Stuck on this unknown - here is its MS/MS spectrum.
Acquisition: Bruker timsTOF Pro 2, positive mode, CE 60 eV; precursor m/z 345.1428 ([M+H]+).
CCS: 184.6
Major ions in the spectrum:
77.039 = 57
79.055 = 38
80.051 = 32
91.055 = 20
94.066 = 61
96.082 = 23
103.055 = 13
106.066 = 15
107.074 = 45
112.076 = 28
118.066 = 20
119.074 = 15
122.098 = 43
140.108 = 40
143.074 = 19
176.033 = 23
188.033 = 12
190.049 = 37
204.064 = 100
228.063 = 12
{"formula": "C16H19F3N2O3", "smiles": "CC(C(=O)Nc1ccc(OC(F)(F)F)cc1)N1CC(O)C2(CC2)C1"}
